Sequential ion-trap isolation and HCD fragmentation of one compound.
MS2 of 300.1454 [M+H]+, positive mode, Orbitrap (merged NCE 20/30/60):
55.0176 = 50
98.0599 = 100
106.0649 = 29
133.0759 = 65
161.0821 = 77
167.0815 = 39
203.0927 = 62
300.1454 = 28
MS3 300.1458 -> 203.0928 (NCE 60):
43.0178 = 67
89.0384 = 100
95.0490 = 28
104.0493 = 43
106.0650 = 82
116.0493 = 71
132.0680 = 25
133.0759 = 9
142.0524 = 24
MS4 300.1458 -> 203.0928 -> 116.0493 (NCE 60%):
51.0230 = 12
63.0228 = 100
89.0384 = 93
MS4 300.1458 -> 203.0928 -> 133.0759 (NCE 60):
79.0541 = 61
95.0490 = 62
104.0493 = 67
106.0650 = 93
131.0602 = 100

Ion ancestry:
C15H18N5O2+ -(C5H7NO)-> C10H11N4O+
{"formula": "C15H17N5O2", "smiles": "O=C(CC1CCCC(=O)N1)Nc1cn(-c2ccccc2)nn1"}
